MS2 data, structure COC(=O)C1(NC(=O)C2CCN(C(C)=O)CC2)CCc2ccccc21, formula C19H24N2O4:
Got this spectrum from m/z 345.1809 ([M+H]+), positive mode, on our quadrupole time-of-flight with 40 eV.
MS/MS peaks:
84.081|9,112.076|41,115.055|100,117.070|8,126.092|8,131.086|3,132.081|7,143.049|5,147.081|4,154.087|5,171.113|4,175.076|3
Collision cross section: 178.2
